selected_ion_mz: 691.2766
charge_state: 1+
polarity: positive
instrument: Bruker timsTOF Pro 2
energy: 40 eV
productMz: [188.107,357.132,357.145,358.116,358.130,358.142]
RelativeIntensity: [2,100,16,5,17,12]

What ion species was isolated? [2M+Na]+. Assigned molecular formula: C19H18N4O2. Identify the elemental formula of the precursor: C38H36N8NaO4+. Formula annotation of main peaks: 357.132 C19H18N4NaO2+. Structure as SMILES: CN(C(=O)c1cccc2[nH]ncc12)C1CCN(c2ccccc2)C1=O.
